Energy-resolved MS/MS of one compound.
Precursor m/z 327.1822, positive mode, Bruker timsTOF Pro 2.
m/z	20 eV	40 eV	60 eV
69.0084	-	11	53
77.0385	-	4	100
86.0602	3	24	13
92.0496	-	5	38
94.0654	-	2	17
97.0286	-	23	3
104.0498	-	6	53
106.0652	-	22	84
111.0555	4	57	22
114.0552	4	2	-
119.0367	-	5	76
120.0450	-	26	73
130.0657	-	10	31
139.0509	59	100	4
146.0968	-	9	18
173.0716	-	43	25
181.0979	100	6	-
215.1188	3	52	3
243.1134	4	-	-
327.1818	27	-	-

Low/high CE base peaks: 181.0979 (C9H13N2O2+) / 77.0385 (C6H5+).
adduct	[M+H]+
formula	C18H22N4O2
smiles	CC(C)c1noc(CCCC(=O)N(CCC#N)c2ccccc2)n1
name	N-(2-cyanoethyl)-N-phenyl-4-[3-(propan-2-yl)-1,2,4-oxadiazol-5-yl]butanamide
